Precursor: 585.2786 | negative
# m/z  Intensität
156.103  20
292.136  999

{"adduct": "[2M-H]-", "formula": "C16H20FNO3", "smiles": "O=C(Cc1ccc(F)cc1)NC1CCCCCC1C(=O)O", "name": "2-[2-(4-fluorophenyl)acetamido]cycloheptane-1-carboxylic acid", "instrument": "Bruker timsTOF Pro 2", "collision_energy": "20 eV", "ccs": "238.3"}
